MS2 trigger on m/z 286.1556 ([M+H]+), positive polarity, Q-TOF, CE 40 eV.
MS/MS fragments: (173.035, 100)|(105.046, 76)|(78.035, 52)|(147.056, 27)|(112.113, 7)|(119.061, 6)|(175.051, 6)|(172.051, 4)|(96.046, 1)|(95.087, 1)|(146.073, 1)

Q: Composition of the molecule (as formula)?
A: C16H19N3O2
Q: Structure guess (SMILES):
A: c1(C(=O)NC2CCC(C)CC2)cnc2ccccn2c1=O
